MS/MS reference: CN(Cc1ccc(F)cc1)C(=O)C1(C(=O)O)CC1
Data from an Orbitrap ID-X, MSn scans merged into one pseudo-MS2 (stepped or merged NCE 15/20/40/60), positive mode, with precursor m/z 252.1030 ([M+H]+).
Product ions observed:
# | mass/charge | INTENSITY | assignment
1 | 57.013 | 0.173 | 
2 | 59.029 | 0.061 | 
3 | 63.023 | 0.093 | 
4 | 83.029 | 0.389 | 
5 | 89.038 | 0.034 | C7H5+
6 | 109.045 | 1.000 | C7H6F+
7 | 121.065 | 0.030 | 
